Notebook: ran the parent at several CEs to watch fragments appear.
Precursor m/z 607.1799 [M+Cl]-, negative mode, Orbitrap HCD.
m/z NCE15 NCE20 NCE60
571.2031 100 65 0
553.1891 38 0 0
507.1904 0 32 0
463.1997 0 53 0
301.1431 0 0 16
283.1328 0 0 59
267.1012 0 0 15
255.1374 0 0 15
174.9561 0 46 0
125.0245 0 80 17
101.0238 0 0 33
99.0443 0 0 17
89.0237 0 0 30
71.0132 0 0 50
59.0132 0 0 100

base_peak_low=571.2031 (C26H35O14-); base_peak_high=59.0132 (C2H3O2-)
Fragments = 571.2031 C26H35O14-; 507.1904 C25H31O11-; 463.1997 C24H31O9-; 125.0245 C6H5O3-; 101.0238 C4H5O3-; 99.0443 C5H7O2-; 89.0237 C3H5O3-; 71.0132 C3H3O2-
Formula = C26H36O14
Smiles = C=C1C(O)C2(O)OCC34C(CC5C(C)=CC(OC6OC(CO)C(O)C(O)C6O)C(O)C5(C)C23)OC(=O)C(O)C14O
Name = Eurycomanol 2-O-
Main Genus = Eurycoma
